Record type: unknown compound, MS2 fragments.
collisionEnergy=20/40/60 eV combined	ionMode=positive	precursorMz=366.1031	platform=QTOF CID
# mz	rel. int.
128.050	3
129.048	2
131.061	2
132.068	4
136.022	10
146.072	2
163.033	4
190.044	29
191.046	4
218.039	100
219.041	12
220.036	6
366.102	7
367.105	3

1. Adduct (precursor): [M+H]+
2. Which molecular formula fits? C18H15N5O2S
3. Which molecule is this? 3-(2-methoxyphenyl)-5-{[(4-phenyl-4H-1,2,4-triazol-3-yl)sulfanyl]methyl}-1,2,4-oxadiazole
4. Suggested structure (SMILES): COc1ccccc1-c1noc(CSc2nncn2-c2ccccc2)n1
